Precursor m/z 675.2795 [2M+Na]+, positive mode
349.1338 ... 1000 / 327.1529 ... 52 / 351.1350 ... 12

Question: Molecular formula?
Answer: C16H20F2N2O3
Question: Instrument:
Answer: Bruker timsTOF Pro 2
Question: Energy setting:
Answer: 20 eV
Question: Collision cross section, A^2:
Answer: 239.1
